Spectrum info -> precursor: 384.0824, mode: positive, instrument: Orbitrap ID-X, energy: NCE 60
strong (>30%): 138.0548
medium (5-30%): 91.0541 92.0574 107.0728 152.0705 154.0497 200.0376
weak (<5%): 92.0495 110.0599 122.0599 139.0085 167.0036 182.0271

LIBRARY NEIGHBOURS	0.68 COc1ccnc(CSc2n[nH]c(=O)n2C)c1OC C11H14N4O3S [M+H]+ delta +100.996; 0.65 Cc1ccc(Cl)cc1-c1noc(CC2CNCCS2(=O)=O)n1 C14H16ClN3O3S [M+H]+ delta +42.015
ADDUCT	[M+H]+
FORMULA	C16H15F2N3O4S
FRAGMENTS	200.0376 C8H10NO3S+; 138.0548 C7H8NO2+; 107.0728 C7H9N+
CLASS	Organoheterocyclic compounds > Benzimidazoles > Sulfinylbenzimidazoles
NAME	pantoprazole
SMILES	COc1ccnc(C[S+]([O-])c2nc3ccc(OC(F)F)cc3[nH]2)c1OC
